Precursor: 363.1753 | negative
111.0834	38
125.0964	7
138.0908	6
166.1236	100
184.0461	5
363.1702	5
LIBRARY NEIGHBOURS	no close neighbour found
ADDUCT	[M-H]-
FORMULA	C19H28N2O3S
FRAGMENTS	166.1236 C10H16NO-; 138.0908 C8H12NO-; 125.0964 C8H13O-; 111.0834 C7H11O-
SMILES	N(C(=O)C1CCCC1)C1CCN(c2ccc(S(=O)(=O)CC)cc2)CC1
INSTRUMENT	Bruker timsTOF Pro 2
COLLISION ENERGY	40 eV
CCS	199.5
